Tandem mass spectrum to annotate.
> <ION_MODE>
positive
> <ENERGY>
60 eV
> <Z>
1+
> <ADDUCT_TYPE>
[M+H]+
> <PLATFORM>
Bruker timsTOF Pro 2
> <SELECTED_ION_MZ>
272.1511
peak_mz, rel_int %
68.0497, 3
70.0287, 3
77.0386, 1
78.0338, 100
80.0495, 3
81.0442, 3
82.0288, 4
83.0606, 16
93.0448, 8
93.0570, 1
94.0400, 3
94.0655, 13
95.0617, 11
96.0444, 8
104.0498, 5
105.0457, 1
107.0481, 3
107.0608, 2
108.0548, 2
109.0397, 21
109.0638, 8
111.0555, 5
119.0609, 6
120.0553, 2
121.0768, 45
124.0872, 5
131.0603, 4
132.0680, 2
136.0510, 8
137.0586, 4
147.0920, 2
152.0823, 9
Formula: C14H17N5O
Groups: methoxy; pyridine; piperazine; pyrimidine
Smiles: COc1ccnc(N2CCN(c3ccccn3)CC2)n1
